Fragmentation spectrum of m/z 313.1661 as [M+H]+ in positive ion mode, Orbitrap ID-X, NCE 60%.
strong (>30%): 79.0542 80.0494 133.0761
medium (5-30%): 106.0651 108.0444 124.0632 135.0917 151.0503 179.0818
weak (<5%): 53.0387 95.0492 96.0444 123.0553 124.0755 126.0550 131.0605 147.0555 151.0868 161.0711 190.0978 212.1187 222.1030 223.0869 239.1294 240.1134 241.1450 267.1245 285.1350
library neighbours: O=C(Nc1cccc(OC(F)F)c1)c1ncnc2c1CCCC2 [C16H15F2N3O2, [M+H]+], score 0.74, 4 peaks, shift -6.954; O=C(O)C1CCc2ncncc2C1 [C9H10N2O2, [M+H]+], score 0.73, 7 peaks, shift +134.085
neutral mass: 312.1586
candidate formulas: C8H22FN8O2P (+0.3 ppm), C17H20N4O2 (+0.6 ppm), C14H24ClF3N2 (+2.6 ppm), C14H21FN4O3 (-3.0 ppm), C16H24O6 (+4.9 ppm); 16 CHNOPSFCl formulas within 5 ppm
formula: C17H20N4O2
fragments: 133.0761 C8H9N2+; 106.0651 C7H8N+; 80.0494 C5H6N+
smiles: CCOc1cc(CNC(=O)c2ncnc3c2CCCC3)ccn1
name: N-[(2-Ethoxypyridin-4-yl)methyl]-5,6,7,8-tetrahydroquinazoline-4-carboxamide
